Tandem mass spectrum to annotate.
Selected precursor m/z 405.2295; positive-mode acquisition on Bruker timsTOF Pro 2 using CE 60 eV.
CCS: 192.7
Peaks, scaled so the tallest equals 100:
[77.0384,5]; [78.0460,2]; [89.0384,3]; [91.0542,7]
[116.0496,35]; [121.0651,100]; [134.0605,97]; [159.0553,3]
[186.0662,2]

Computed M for [M+H]+: 405.2295 - 1.0073 = 404.2222
Considering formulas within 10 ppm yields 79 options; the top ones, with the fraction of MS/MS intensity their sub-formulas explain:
C21H29FN4O3 -0.4 ppm, 100%
C17H28N10S +0.8 ppm, 100%
C24H28N4O2 +2.5 ppm, 100%
C19H29ClN8 +4.6 ppm, 100%
Explained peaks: C24H28N4O2 ties C17H28N10S. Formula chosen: C24H28N4O2 (+2.5 ppm, RDBE 13).
Main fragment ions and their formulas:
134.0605 C8H8NO+, loss of C16H21N3O
121.0651 C8H9O+, loss of C16H20N4O
116.0496 C8H6N+, loss of C16H23N3O2
91.0542 C7H7+, loss of C17H22N4O2; benzyl/tropylium
77.0384 C6H5+, loss of C18H24N4O2; phenyl
The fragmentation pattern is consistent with COc1ccc(C2(CNC(=O)c3ccccc3Cn3cncn3)CCCCC2)cc1, formula C24H28N4O2.
